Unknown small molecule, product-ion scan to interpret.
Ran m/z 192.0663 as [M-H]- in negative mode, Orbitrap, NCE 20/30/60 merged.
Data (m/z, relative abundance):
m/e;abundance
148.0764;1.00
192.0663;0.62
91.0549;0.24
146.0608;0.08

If [M-H]- is correct, the neutral compound is 192.0663 + 1.0073 = 193.0736 Da.
Considering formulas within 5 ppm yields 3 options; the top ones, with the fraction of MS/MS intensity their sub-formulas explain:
C8H13F2NS -0.5 ppm, 18%
C10H11NO3 -1.6 ppm, 100%
C5H12ClN5O +2.8 ppm, 0%
Annotation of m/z 148.0764 as C9H10NO- requires C10H11NO3; C8H13F2NS cannot supply it.
Record: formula C10H11NO3; mass accuracy -1.6 ppm; RDBE 6; chosen by fragment support.
Peak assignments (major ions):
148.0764 C9H10NO-, loss of carbon dioxide (CO2)
146.0608 C9H8NO-, loss of formic acid (or H2O + CO) (CH2O2)
91.0549 C7H7-, loss of C3H3NO3
Which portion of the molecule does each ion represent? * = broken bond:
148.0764 *CNC(=O)c1cccc(C)c1
146.0608 *CNC(=O)c1cccc(C)c1
91.0549 *c1cccc(C)c1
Confirmed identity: 3-Methylhippuric acid, C10H11NO3, Cc1cccc(C(=O)NCC(=O)O)c1
What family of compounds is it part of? Organic acids and derivatives > Carboxylic acids and derivatives
